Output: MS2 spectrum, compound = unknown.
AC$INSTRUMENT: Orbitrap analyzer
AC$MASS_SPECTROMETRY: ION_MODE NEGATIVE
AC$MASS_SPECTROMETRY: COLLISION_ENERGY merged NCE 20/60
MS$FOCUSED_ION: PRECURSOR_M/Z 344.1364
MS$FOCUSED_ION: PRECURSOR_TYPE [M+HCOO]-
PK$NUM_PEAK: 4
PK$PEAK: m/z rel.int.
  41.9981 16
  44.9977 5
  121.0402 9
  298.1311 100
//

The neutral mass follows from [M+HCOO]- as 344.1364 - 44.9982 = 299.1382 Da.
Formula: C15H17N5O2, -0.1 ppm, RDBE 10 (one of 12 candidates at 5 ppm).
Fragment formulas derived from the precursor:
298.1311 C15H16N5O2-, loss of formic acid from the adduct (CH2O2)
121.0402 C6H5N2O-, loss of C10H13N3O3
41.9981 CNO-, loss of C15H18N4O3; cyanate
Parts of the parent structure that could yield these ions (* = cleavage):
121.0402 *c1ccc(C(N)=O)nc1
Structure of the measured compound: 5-[3-(1H-imidazol-2-yl)piperidine-1-carbonyl]pyridine-2-carboxamide, C15H17N5O2, NC(=O)c1ccc(C(=O)N2CCCC(c3ncc[nH]3)C2)cn1.
